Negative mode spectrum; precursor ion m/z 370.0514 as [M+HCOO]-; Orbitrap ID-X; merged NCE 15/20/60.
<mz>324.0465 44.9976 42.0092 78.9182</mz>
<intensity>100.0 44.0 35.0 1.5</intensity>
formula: C12H16BrN5O
groups: methoxy, benzene ring, aryl bromide
smiles: n1nnn(CCC)c1NCc1cc(Br)ccc1OC
